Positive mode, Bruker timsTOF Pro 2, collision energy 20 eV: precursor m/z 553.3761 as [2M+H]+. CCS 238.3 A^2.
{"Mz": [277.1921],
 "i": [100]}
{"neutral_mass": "276.1838", "formula": "C16H24N2O2", "precursor_ion": "C32H49N4O4+", "fragments": "277.1921 C16H25N2O2+"}
